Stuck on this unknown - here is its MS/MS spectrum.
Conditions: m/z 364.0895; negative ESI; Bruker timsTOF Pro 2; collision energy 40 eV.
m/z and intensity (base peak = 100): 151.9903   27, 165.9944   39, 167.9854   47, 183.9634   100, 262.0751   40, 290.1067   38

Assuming [M-H]-, subtracting the adduct gives 364.0895 + 1.0073 = 365.0968 Da for the neutral.
Accurate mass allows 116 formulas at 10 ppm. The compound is C17H20ClN3O2S (+0.8 ppm, 9 rings plus double bonds).
Breaking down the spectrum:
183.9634 C7H3ClNOS-, loss of C10H16N2O
151.9903 C7H3ClNO-, loss of C10H16N2OS
Rough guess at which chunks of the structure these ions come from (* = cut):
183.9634 *Sc1nc2cc(Cl)ccc2o1
151.9903 *c1nc2cc(Cl)ccc2o1
Answer: C17H20ClN3O2S, O=C(CSc1nc2cc(Cl)ccc2o1)NC1CCN(C2CC2)CC1
